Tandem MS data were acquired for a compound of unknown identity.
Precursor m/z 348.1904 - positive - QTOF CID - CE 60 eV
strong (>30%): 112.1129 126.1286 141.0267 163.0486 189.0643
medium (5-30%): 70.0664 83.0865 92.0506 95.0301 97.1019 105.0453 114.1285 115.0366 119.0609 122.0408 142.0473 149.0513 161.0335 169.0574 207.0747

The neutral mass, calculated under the [M+H]+ assumption, is 348.1904 - 1.0073 = 347.1831 Da.
Candidates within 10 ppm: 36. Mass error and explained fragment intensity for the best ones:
C16H24F3N3O2 +3.1 ppm, 83%
C14H21N9O2 +3.8 ppm, 61%
C19H23F2N3O +6.4 ppm, 62%
C13H25N5O6 +7.6 ppm, 71%
Since C16H24F3N3O2 explains more fragment intensity than any rival, it was chosen (+3.1 ppm, RDBE 5).
Fragment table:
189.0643 C8H8F3N2+, loss of C8H17NO2
163.0486 C6H6F3N2+, loss of C10H19NO2
126.1286 C8H16N+, loss of C8H9F3N2O2
112.1129 C7H14N+, loss of C9H11F3N2O2
83.0865 C6H11+, loss of C10H14F3N3O2
Putative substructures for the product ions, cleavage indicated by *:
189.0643 *CCCc1cn(C*)nc1C(F)(F)F
112.1129 *N1CC(C)CC(C)C1
Structure: CC1CC(C)CN(C(=O)Cn2cc(CCCO)c(C(F)(F)F)n2)C1 (C16H24F3N3O2).
